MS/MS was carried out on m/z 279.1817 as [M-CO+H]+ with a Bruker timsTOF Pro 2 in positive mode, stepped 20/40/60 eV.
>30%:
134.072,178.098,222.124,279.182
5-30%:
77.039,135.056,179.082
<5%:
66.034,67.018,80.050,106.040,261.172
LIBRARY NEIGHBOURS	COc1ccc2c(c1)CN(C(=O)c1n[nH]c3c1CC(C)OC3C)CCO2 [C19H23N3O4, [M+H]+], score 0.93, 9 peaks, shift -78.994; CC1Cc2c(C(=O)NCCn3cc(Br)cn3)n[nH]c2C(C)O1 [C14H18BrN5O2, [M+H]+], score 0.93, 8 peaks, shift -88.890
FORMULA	C15H22N4O3
FRAGMENTS	222.124 C11H16N3O2+, 179.082 C9H11N2O2+, 178.098 C9H12N3O+, 135.056 C7H7N2O+, 134.072 C7H8N3+
SMILES	CC1Cc2c(C(=O)N3CCNC(=O)C3(C)C)n[nH]c2C(C)O1
